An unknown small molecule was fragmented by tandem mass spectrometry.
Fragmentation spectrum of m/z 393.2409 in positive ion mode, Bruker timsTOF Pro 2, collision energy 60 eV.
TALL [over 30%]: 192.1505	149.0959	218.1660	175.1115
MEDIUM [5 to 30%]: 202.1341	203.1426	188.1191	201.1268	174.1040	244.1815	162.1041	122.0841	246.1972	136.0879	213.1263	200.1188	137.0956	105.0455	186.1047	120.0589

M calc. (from [M+H]+): 393.2409 - 1.0073 = 392.2336 Da
formula_candidates=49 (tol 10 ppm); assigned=C22H28N6O; error=+3.0 ppm; rdbe=12
Fragment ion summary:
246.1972 C15H24N3+, loss of C7H5N3O
244.1815 C15H22N3+, loss of C7H7N3O
218.1660 C13H20N3+, loss of C9H9N3O
202.1341 C12H16N3+, loss of C10H13N3O
192.1505 C11H18N3+, loss of C11H11N3O
188.1191 C11H14N3+, loss of C11H15N3O
174.1040 C10H12N3+, loss of C12H17N3O
162.1041 C9H12N3+, loss of C13H17N3O
122.0841 C7H10N2+, loss of C15H19N4O
Fragments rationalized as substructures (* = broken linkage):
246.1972 *C1CCN(c2nc(C)c(CC(C)C)c(C)n2)CC1
244.1815 *C1CCN(c2nc(C)c(CC(C)C)c(C)n2)CC1
202.1341 *Cc1c(C)nc(N2CCC(*)CC2)nc1C
188.1191 *c1c(C)nc(N2CCC(*)CC2)nc1C
Matched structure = 4,6-dimethyl-5-(2-methylpropyl)-2-{4-[3-(pyridin-2-yl)-1,2,4-oxadiazol-5-yl]piperidin-1-yl}pyrimidine, C22H28N6O, c1cccnc1-c1noc(C2CCN(c3nc(C)c(CC(C)C)c(C)n3)CC2)n1
